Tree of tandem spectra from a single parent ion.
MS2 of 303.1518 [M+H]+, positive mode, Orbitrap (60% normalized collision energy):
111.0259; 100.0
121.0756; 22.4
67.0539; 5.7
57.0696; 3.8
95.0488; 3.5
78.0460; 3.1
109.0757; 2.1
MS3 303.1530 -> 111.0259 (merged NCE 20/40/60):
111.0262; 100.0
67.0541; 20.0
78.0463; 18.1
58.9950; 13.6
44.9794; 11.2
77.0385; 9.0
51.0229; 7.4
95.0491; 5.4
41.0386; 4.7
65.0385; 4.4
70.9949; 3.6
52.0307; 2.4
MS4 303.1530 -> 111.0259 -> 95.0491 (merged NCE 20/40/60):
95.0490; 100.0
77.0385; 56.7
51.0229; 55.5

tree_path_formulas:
C17H23N2OS+ -(C11H16N2O)-> C6H7S+
formula: C17H22N2OS
smiles: Cc1ccc(CNc2cccc(NC(=O)CC(C)C)c2)s1
